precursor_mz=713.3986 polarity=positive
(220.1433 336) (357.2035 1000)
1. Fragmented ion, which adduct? [2M+H]+
2. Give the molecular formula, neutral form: C18H24N6O2
3. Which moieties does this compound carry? amide; lactam; pyrazole
4. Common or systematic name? N-{[(2S,3R)-1-ethyl-2-(1-methyl-1H-pyrazol-4-yl)-6-oxopiperidin-3-yl]methyl}-6-methylpyridazine-3-carboxamide
5. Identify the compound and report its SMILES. CCN1C(=O)CCC(CNC(=O)c2ccc(C)nn2)C1c1cnn(C)c1
6. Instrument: Bruker timsTOF Pro 2
7. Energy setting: 20 eV
8. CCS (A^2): 280.2
